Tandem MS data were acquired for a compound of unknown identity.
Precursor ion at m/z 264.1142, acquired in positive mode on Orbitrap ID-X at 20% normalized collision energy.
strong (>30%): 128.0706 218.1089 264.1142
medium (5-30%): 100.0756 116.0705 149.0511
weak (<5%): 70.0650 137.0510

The [M+H]+ assignment implies a neutral mass of 264.1142 - 1.0073 = 263.1069 Da.
Of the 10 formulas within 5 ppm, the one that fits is C13H14FN3O2 (-0.3 ppm, RDBE 8).
Assigned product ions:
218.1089 C12H13FN3+, loss of formic acid (or H2O + CO) (CH2O2)
149.0511 C8H6FN2+, loss of C5H9NO2
137.0510 C7H6FN2+, loss of C6H9NO2
128.0706 C6H10NO2+, loss of C7H5FN2
116.0705 C5H10NO2+, loss of C8H5FN2
100.0756 C5H10NO+, loss of C8H5FN2O
70.0650 C4H8N+, loss of C9H7FN2O2; pyrrolinium (proline/pyrrolidine immonium)
Spectrum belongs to (2R)-1-[(4-fluoro-1H-1,3-benzodiazol-2-yl)methyl]pyrrolidine-2-carboxylic acid (C13H14FN3O2); structure given as O=C(O)C1CCCN1Cc1nc2c(F)cccc2[nH]1.
